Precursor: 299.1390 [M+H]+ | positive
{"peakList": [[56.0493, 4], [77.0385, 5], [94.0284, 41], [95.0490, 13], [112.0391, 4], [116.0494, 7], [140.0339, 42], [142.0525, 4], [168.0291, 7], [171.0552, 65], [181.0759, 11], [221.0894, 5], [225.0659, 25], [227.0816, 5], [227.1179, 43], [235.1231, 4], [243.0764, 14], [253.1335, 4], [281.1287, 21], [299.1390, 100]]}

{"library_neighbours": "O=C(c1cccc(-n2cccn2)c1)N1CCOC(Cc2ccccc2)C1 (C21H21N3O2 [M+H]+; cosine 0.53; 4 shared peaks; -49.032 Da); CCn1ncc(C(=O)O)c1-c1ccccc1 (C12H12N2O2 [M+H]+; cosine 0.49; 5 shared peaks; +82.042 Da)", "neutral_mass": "298.1317", "formula": "C17H18N2O3", "precursor_ion": "C17H19N2O3+", "rdbe": "10", "groups": "carboxylic acid, amide, benzene ring, pyridine", "smiles": "c1ccccc1N(CCCC)C(=O)c1cccc(C(=O)O)n1", "instrument": "Orbitrap ID-X, MSn scans merged into one pseudo-MS2", "collision_energy": "NCE 15/20/30/40/60 merged"}
